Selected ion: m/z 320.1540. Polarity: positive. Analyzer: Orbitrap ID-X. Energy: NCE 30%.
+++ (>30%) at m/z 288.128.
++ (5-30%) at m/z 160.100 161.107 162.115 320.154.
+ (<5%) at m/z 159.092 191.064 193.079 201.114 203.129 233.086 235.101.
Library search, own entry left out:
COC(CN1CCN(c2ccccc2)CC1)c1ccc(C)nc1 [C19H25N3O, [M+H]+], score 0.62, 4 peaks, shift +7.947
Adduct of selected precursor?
[M+H]+
What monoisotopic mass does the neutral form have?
319.1467
Which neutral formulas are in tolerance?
C15H21N5OS (+0.1 ppm), C12H22FN5O2S (-3.4 ppm), C12H19F2N5O3 (+3.5 ppm); 17 CHNOPSFCl formulas within 5 ppm
Which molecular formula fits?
C15H21N5OS
Assigned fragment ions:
288.128 C14H18N5S+, 162.115 C10H14N2+, 160.100 C10H12N2+
Give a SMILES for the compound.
COC(C)c1nsc(NCc2ccnc(N3CCCC3)c2)n1
